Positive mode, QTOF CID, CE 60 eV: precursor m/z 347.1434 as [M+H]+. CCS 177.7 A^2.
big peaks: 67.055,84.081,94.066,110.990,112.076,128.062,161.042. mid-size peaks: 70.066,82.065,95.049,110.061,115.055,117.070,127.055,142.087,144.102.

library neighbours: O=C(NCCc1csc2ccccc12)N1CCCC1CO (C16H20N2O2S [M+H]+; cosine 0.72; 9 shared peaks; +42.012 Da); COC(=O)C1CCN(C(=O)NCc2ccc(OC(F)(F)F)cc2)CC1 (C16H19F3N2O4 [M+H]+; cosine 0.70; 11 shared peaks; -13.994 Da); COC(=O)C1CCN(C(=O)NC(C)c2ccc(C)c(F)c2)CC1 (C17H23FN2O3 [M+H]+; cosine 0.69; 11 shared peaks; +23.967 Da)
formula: C18H22N2O3S
groups: ester, methoxy, urea, benzene ring, piperidine, thiophene
smiles: COC(=O)C1CCN(C(=O)NCCc2csc3ccccc23)CC1
name: methyl 1-{[2-(1-benzothiophen-3-yl)ethyl]carbamoyl}piperidine-4-carboxylate
